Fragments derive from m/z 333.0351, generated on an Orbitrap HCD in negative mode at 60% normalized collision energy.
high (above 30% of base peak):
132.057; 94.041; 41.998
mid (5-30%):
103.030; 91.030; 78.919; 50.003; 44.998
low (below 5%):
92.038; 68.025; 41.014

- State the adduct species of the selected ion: [M-H]-
- Enter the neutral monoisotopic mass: 334.0429
- Precursor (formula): C14H14BrN4O-
- Main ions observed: 94.041 C4H4N3-; 78.919 Br-; 68.025 C2H2N3-; 50.003 C3N-; 41.998 CNO-
- What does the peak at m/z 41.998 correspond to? CNO-
- What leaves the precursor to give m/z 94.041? C10H10BrNO
- Characteristic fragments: 78.919 = bromide; 41.998 = cyanate
- Write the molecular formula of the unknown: C14H15BrN4O
- Index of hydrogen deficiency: 9
- Which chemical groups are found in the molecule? amide, benzene ring, aryl bromide
- Output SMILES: CC(NC(=O)C1(c2cccc(Br)c2)CC1)c1ncn[nH]1
